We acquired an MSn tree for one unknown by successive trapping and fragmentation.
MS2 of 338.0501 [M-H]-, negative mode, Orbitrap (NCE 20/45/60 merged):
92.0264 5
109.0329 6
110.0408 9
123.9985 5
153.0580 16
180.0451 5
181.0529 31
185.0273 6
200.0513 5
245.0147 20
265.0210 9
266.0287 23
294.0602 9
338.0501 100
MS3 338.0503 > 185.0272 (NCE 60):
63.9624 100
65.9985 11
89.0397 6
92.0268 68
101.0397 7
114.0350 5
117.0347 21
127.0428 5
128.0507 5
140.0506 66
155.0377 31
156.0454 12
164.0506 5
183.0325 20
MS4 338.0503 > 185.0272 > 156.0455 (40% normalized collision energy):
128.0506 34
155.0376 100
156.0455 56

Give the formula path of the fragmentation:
C15H13FNO5S- -(C7H4FNO2)-> C8H9O3S-
Question: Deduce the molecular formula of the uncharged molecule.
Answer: C15H14FNO5S
Question: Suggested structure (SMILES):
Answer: CCOc1cccc(S(=O)(=O)Nc2ccc(C(=O)O)cc2F)c1
